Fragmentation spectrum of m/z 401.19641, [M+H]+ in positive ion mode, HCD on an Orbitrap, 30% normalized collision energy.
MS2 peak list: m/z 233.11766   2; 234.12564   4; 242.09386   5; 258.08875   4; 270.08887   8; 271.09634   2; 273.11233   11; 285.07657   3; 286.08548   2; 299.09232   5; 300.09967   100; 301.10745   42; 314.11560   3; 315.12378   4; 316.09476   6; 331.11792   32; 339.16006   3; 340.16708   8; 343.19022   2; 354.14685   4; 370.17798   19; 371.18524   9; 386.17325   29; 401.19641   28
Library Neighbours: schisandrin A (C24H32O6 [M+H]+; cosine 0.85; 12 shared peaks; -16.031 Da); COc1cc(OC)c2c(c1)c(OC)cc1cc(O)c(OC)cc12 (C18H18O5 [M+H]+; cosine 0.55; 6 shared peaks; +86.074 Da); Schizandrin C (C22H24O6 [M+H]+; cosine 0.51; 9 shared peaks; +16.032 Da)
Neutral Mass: 400.1886
Formula: C23H28O6
Neutral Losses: CH3 (a methyl radical) to 386.17325
Class: Phenylpropanoids and polyketides > Tannins > Hydrolyzable tannins
Np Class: Shikimates and Phenylpropanoids / Lignans / Dibenzocyclooctadienes lignans
Smiles: COc1cc2c(c(OC)c1OC)-c1c(cc3c(c1OC)OCO3)CC(C)C(C)C2
Name: Schisandrin B
Reported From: Schisandra chinensis, Schisandra sphenanthera and 9 more
